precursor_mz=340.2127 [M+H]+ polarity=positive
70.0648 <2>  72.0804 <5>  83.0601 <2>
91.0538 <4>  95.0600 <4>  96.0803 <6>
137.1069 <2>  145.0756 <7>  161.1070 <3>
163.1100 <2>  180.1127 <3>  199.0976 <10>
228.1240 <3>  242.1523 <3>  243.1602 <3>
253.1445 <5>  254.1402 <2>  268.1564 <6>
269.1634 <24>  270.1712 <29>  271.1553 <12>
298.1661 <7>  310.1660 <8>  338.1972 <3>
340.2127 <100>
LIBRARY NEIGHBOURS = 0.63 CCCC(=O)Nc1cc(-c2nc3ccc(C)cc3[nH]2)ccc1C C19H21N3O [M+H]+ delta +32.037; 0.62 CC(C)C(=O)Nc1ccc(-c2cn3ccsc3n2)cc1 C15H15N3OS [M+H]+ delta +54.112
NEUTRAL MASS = 339.2059
CANDIDATE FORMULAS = C11H29N7O3S (+0.5 ppm), C19H25N5O (-1.4 ppm), C14H25F4N5 (+2.4 ppm), C18H29NO5 (+2.5 ppm), C16H26FN5O2 (-4.8 ppm); 10 CHNOPSFCl formulas within 5 ppm
FORMULA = C19H25N5O
FRAGMENTS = 310.1660 C17H20N5O+, 298.1661 C16H20N5O+, 271.1553 C15H19N4O+, 270.1712 C15H20N5+, 199.0976 C11H11N4+
SMILES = c1c(C)nc(Nc2ccc(NC(=O)CCC)cc2)nc1N1CCCC1
INSTRUMENT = Orbitrap ID-X
COLLISION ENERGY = NCE 60%
